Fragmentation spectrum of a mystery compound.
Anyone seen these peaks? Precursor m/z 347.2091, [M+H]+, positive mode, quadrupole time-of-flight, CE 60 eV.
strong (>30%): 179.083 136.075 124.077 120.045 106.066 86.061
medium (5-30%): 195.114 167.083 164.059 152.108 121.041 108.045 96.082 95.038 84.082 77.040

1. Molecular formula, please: C18H26N4O3
2. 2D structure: COc1cnccc1C(C)NC(=O)N1CCC(N2CCCC2=O)CC1
